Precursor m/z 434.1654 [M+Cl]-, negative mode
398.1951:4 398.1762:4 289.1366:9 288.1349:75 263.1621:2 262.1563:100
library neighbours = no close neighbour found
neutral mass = 399.1958
formula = C22H26FN3O3
fragments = 288.1349 C15H18N3O3-; 262.1563 C14H20N3O2-
groups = amide; methoxy; aniline nitrogen; benzene ring; piperidine; aryl fluoride
smiles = c1(F)cccc(CC(=O)NCC(=O)NC2CCN(c3ccccc3OC)CC2)c1
name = 2-(3-fluorophenyl)-N-({[1-(2-methoxyphenyl)piperidin-4-yl]carbamoyl}methyl)acetamide
instrument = Bruker timsTOF Pro 2
collision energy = 40 eV
ccs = 204.6
